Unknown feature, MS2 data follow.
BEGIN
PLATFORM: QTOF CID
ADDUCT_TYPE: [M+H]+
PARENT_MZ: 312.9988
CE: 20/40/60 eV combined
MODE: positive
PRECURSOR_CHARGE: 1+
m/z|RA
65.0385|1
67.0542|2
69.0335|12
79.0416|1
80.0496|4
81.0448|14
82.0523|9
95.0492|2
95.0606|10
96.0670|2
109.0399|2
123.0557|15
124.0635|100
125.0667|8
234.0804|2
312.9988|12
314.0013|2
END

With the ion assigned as [M+H]+, the free molecule has mass 312.9988 - 1.0073 = 311.9915.
Allowing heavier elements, C12H10BrFN2O2 fits at +1.8 ppm (RDBE 8).
Interpretation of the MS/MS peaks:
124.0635 C6H8N2O+, loss of C6H3BrFO
123.0557 C6H7N2O+, loss of C6H4BrFO
95.0606 C5H7N2+, loss of C7H4BrFO2
82.0523 C4H6N2+, loss of C8H5BrFO2
81.0448 C4H5N2+, loss of C8H6BrFO2
Cleaved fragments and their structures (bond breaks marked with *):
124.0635 *Cc1nnc(C2CC2)o1
123.0557 *Cc1nnc(C2CC2)o1
Hence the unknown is C1CC1c1nnc(COc2ccc(Br)cc2F)o1, corresponding to C12H10BrFN2O2.
